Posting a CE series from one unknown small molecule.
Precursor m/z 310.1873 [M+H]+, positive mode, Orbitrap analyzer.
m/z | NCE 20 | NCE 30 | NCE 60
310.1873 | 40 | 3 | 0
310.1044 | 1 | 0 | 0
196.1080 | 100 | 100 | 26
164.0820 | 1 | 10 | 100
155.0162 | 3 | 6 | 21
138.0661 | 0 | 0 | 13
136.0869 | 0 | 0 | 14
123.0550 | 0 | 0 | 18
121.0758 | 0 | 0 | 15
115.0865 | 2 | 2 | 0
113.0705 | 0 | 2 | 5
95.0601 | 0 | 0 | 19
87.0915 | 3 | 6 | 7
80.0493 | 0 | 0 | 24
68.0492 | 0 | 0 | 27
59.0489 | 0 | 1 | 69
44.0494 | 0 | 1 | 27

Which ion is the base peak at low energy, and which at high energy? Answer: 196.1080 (C9H14N3O2+) and 164.0820 (C8H10N3O+), respectively.
FRAGMENTS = 196.1080 C9H14N3O2+, 164.0820 C8H10N3O+, 138.0661 C6H8N3O+, 136.0869 C7H10N3+, 123.0550 C6H7N2O+, 121.0758 C7H9N2+, 95.0601 C5H7N2+, 80.0493 C5H6N+
FORMULA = C14H23N5O3
SMILES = COCCn1nc(C)c(NC(=O)N2CCNC(=O)C2C)c1C
